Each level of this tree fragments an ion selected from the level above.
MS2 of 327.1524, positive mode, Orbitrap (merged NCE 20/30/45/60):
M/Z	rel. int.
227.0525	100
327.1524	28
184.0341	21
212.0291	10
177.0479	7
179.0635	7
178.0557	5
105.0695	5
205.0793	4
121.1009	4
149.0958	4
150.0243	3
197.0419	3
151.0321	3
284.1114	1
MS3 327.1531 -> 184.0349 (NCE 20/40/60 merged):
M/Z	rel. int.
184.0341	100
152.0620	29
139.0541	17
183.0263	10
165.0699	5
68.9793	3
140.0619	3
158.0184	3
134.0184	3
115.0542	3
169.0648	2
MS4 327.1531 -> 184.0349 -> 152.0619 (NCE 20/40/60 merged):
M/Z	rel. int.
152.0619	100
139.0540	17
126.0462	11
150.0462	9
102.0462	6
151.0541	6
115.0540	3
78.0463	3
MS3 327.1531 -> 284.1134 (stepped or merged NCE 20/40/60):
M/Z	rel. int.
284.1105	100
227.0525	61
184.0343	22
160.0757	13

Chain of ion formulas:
C19H23N2OS+ -(C7H15N2O)-> C12H8S+ -(S)-> C12H8+
- Ionized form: [M+H]+
- Empirical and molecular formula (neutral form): C19H22N2OS
- Any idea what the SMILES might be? N1(C)CCN(C(=O)c2ccccc2Sc2ccc(C)cc2)CC1
- Give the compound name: 1-methyl-4-{2-[(4-methylphenyl)sulfanyl]benzoyl}piperazine
